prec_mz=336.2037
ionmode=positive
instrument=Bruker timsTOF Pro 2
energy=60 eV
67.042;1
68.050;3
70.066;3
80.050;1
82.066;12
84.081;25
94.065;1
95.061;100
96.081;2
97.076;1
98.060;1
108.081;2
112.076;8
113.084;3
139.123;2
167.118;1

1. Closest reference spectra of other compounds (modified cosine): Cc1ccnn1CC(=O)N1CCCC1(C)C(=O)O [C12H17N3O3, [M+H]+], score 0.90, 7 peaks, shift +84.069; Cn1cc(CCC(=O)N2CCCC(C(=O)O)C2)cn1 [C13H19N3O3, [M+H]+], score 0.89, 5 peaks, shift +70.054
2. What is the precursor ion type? [M+H]+
3. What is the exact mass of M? 335.1957
4. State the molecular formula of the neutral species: C16H25N5O3
5. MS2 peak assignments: 95.061 C5H7N2+; 84.081 C5H10N+; 82.066 C5H8N+
6. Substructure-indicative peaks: 84.081 = tetrahydropyridinium (piperidine type)
7. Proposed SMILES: C(=O)(COCc1ccnn1C)NC1CN(C2CCCN(C)C2=O)C1
